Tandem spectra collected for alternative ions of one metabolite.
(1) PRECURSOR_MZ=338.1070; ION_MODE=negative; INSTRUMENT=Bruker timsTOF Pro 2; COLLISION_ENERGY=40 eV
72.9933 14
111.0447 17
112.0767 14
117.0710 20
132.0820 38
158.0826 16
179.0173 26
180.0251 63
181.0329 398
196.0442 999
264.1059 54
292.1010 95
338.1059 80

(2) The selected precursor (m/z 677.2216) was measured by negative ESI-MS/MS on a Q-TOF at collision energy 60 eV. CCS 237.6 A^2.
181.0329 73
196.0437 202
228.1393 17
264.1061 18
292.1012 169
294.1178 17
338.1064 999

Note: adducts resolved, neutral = 339.1143 from 338.1070 as [M-H]-; 339.1144 from 677.2216 as [2M-H]-.
Neutral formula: C16H21NO5S
Fragment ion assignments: from the [M-H]- precursor, 292.1010 C15H18NO3S-, 264.1059 C14H18NO2S-, 196.0442 C9H10NO2S-, 181.0329 C9H9O2S-, 180.0251 C9H8O2S-
2D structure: O=C(O)C(O)C1CCN(S(=O)(=O)c2ccc3c(c2)CCC3)CC1
